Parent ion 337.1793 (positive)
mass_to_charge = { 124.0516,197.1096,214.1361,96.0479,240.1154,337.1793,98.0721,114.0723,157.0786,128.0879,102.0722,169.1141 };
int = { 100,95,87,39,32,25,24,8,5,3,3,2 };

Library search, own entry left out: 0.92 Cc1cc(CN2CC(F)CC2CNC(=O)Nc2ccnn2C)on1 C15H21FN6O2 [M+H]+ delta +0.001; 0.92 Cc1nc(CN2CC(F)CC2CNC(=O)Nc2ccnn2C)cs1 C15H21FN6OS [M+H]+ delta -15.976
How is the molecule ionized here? [M+H]+
Neutral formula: C15H21FN6O2
Major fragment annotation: 240.1154 C11H15FN3O2+, 214.1361 C10H17FN3O+, 197.1096 C10H14FN2O+
Which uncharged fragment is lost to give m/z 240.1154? C4H7N3
Tentative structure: Cc1cc(CN2CC(F)CC2CNC(=O)Nc2ccn(C)n2)on1
MS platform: Bruker timsTOF Pro 2
Energy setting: stepped 20/40/60 eV
CCS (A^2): 178.6
